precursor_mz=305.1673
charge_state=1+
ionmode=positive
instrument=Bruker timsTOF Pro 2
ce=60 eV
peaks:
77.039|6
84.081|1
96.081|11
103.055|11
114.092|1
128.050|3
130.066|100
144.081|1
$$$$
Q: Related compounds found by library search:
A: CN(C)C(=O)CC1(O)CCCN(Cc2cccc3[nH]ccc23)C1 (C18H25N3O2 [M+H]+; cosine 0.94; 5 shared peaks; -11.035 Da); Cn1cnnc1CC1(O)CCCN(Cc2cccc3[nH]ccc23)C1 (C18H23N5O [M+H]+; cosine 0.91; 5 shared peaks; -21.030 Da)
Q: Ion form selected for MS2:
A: [M+H]+
Q: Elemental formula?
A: C17H21FN2O2
Q: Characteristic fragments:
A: 77.039 = phenyl
Q: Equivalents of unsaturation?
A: 8
Q: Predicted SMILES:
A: O=C(CCc1ccc2[nH]ccc2c1)N1CCCC(F)(CO)C1
